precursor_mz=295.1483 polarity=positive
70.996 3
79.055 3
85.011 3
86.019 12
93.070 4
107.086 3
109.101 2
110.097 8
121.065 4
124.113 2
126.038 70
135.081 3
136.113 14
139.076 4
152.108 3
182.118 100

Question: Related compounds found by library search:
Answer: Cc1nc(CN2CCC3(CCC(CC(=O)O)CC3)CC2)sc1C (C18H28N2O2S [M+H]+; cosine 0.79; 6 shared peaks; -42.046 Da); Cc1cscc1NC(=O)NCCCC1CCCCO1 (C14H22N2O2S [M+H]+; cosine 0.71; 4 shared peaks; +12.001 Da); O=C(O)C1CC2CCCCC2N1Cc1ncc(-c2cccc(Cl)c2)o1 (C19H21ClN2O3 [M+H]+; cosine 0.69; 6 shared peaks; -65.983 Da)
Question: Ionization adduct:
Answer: [M+H]+
Question: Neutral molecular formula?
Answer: C15H22N2O2S
Question: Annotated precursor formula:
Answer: C15H23N2O2S+
Question: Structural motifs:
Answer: carboxylic acid; tertiary amine; pyrrolidine; thiazole
Question: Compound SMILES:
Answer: Cc1nc(CN2CC(C(=O)O)C3(CCCC3)C2)sc1C
Question: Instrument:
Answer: Bruker timsTOF Pro 2
Question: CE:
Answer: 40 eV
Question: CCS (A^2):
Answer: 169.1
